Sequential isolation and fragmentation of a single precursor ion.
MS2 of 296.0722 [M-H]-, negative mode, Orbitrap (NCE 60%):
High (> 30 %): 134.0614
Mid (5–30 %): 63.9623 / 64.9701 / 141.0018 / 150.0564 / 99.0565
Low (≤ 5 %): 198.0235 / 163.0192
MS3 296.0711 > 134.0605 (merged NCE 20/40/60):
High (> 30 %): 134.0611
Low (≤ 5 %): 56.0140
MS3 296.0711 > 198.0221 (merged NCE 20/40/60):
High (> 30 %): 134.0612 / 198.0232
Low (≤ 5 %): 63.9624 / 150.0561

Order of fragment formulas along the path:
C12H14N3O4S- -(C4H6N2O3S)-> C8H8NO-
C12H14N3O4S- -(C4H6N2O)-> C8H8NO3S-
FORMULA	C12H15N3O4S
SMILES	CNC(=O)c1cccc(S(=O)(=O)N2CCNC(=O)C2)c1
